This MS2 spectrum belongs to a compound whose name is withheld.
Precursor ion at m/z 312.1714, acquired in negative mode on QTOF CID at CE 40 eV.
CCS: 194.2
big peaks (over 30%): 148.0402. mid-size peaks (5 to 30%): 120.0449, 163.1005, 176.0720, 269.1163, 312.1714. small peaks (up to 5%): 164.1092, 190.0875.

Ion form [M-H]-; neutral M computed as 312.1714 + 1.0073 = 313.1787.
24 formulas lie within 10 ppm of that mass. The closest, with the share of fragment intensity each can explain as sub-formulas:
C18H23N3O2 -1.1 ppm, 100%
C13H24ClN7 +1.6 ppm, 100%
C15H24FN3O3 -4.8 ppm, 93%
Tie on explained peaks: C18H23N3O2 vs C13H24ClN7. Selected C18H23N3O2 at -1.1 ppm, RDBE 9.
Assign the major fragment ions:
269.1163 C15H15N3O2-, loss of C3H7
190.0875 C11H12NO2-, loss of C7H10N2
176.0720 C10H10NO2-, loss of C8H12N2
164.1092 C10H14NO-, loss of C8H8N2O
163.1005 C10H13NO-, loss of C8H9N2O
148.0402 C8H6NO2-, loss of C10H16N2
120.0449 C7H6NO-, loss of C11H16N2O
We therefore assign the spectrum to c1cn2c(n1)CC(C(=O)Nc1cc(C(C)C)c(O)cc1C)CC2, a compound of formula C18H23N3O2.
